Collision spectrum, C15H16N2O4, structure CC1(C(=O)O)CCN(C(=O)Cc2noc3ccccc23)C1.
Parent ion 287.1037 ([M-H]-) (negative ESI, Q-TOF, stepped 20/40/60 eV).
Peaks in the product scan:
m/e	Height
92.026	35
102.035	22
118.030	25
128.071	1000
130.030	70
158.024	80
174.043	83
175.051	97
287.104	214
